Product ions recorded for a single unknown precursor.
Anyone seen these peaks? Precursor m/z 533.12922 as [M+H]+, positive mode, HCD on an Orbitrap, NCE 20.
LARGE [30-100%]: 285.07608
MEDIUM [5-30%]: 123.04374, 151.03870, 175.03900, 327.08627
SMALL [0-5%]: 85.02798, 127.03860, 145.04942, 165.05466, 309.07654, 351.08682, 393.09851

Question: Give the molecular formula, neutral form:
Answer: C25H24O13
Question: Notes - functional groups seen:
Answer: carboxylic acid; ester; alcohol; glycoside; benzene ring
Question: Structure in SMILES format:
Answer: O=C(O)CC(=O)OCC1OC(Oc2ccc3c(c2)OCC2c4cc5c(cc4OC32)OCO5)C(O)C(O)C1O
Question: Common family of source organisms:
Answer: Fabaceae
